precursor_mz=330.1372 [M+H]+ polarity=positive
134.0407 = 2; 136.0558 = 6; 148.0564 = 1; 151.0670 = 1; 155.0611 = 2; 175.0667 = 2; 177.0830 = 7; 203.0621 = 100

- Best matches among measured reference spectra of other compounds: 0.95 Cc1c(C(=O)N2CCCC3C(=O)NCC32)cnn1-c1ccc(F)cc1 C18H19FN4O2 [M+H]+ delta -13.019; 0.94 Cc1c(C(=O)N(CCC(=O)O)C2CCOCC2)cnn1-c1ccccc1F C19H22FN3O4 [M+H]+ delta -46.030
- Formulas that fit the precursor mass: C12H24FNO6S (-2.8 ppm), C10H24ClN5O3S (+3.3 ppm), C16H16FN5O2 (+3.4 ppm), C11H17ClFN9 (+6.0 ppm), C13H26ClFNO3P (-7.2 ppm); 44 CHNOPSFCl formulas within 10 ppm
- Determine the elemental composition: C16H16FN5O2
- Deduced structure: Cc1c(C(=O)Nc2cnn(CCO)c2)cnn1-c1ccccc1F
- Which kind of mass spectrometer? Bruker timsTOF Pro 2
- Energy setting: 40 eV
- CCS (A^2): 186.3
